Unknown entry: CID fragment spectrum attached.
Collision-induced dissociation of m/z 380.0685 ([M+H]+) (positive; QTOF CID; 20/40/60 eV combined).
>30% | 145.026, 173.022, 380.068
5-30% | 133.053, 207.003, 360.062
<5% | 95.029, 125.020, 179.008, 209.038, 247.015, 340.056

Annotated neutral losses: FH (hydrogen fluoride) to 360.062. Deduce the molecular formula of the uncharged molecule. C17H12F3N3O2S. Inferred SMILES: n1sc(NC(=O)c2ccccc2C(F)(F)F)nc1-c1ccc(OC)cc1.
